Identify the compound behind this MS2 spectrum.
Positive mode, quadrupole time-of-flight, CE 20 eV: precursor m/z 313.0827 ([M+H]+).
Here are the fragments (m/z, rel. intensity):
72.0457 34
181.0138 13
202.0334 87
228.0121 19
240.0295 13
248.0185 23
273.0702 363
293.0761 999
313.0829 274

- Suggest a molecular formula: C14H14F2N2O2S
- Substructures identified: amide; benzene ring; thiazole
- Compound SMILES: CN(C)C(=O)Cc1nc(-c2ccccc2OC(F)F)cs1
